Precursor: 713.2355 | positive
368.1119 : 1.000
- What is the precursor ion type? [2M+Na]+
- Formula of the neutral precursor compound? C19H15N5O2
- Can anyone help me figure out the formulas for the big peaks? 368.1119 C19H15N5NaO2+
- MS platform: Bruker timsTOF Pro 2
- Energy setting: 40 eV
- CCS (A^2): 270.4
